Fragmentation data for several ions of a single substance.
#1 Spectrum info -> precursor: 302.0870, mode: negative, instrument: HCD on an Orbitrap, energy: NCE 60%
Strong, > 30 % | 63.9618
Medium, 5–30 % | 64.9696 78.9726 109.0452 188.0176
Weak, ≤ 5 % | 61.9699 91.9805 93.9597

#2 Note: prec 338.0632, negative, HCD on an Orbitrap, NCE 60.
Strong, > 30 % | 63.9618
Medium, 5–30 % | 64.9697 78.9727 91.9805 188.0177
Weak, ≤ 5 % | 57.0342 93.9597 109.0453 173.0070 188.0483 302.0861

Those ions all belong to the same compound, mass 303.0943 from 302.0870 as [M-H]-; 303.0938 from 338.0632 as [M+Cl]-.
Formula	C13H18FNO4S
Fragments	from the [M-H]- precursor, 188.0176 C10H6NOS-; 64.9696 HO2S-; 63.9618 O2S-
Smiles	O=S(=O)(Cc1cccc(F)c1)NCC1(O)CCOCC1
